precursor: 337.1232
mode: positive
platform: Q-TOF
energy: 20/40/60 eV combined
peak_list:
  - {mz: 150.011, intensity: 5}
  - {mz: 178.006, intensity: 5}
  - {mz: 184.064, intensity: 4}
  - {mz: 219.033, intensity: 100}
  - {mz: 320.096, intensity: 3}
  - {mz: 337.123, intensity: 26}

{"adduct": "[M+H]+", "neutral_mass": "336.1153", "precursor_ion": "C16H19ClFN4O+", "fragments": "219.033 C11H8ClN2O+", "formula": "C16H18ClFN4O", "rdbe": "9", "groups": "amide; secondary amine; benzene ring; pyrrolidine; pyrazole; aryl chloride", "name": "3-(2-chlorophenyl)-N-{[(2S,4S)-4-fluoropyrrolidin-2-yl]methyl}-1-methyl-1H-pyrazole-4-carboxamide", "smiles": "c1(-c2nn(C)cc2C(=O)NCC2CC(F)CN2)ccccc1Cl"}
